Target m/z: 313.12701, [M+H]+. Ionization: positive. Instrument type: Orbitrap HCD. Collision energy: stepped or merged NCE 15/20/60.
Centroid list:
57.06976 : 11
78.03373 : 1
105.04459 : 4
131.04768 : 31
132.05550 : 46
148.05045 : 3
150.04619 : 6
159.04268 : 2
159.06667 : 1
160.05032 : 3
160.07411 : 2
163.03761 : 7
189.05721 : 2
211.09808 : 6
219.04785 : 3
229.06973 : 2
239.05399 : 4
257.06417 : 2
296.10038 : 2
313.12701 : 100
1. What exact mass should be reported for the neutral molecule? 312.1198
2. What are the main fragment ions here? 239.05399 C10H6F3N4+; 219.04785 C10H5F2N4+; 211.09808 C12H11N4+; 160.05032 C8H6N3O+; 132.05550 C7H6N3+; 131.04768 C7H5N3+; 57.06976 C4H9+
3. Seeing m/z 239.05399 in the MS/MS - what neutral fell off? C4H10O
4. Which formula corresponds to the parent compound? C14H15F3N4O
5. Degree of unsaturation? 8
6. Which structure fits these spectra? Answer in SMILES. CC(C)(C)C(NC(=O)c1ccnc2nccnc12)C(F)(F)F
